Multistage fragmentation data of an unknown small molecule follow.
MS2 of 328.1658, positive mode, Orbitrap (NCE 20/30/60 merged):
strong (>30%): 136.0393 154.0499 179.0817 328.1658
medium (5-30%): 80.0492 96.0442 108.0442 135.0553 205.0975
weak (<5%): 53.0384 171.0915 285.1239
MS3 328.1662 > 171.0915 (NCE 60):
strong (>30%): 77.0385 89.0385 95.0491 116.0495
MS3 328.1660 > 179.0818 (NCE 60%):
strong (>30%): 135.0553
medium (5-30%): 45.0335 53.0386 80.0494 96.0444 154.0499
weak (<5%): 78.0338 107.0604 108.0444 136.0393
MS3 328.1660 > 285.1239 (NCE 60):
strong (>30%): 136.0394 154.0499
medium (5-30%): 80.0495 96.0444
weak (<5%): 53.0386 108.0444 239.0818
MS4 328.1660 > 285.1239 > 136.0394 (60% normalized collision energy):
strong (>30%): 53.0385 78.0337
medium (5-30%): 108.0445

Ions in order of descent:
C18H22N3O3+ -(C7H11NO3)-> C11H11N2+
C18H22N3O3+ -(C9H11NO)-> C9H11N2O2+
C18H22N3O3+ -(C2H5N)-> C16H17N2O3+ -(C9H11NO)-> C7H6NO2+
Q: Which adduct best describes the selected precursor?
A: [M+H]+
Q: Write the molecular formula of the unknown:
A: C18H21N3O3
Q: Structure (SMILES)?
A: COc1ccccc1N1CCN(C(=O)c2cccn(C)c2=O)CC1
